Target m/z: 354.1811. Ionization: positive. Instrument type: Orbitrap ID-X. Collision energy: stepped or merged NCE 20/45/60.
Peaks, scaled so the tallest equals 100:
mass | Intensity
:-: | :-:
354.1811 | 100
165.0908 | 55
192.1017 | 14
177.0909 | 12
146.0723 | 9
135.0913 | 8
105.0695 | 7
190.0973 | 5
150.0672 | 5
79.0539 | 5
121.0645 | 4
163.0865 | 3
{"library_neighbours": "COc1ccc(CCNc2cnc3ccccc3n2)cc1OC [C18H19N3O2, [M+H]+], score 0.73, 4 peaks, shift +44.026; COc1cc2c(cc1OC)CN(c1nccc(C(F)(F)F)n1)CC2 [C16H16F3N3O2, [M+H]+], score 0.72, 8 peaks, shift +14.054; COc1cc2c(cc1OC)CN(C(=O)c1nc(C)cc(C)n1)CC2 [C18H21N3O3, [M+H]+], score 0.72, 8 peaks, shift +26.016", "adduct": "[M+H]+", "formula": "C20H23N3O3", "fragments": "192.1017 C11H14NO2+, 190.0973 C10H12N3O+, 177.0909 C11H13O2+, 165.0908 C10H13O2+, 135.0913 C8H11N2+, 121.0645 C8H9O+, 105.0695 C8H9+, 79.0539 C6H7+", "smiles": "C1CCc2cc(C(=O)N3CCc4cc(OC)c(OC)cc4C3)nnc2C1"}
